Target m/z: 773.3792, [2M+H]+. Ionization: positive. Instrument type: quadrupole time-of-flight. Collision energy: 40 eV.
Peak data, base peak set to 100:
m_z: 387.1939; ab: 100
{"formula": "C22H22N6O", "precursor_ion": "C44H45N12O2+"}
